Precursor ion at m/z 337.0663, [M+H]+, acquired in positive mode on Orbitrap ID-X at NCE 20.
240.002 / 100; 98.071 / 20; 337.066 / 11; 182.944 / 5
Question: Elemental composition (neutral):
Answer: C14H17BrN4O
Question: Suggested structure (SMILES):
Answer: c1ccc(C(=O)NCC(C)n2nc(C)nc2C)cc1Br
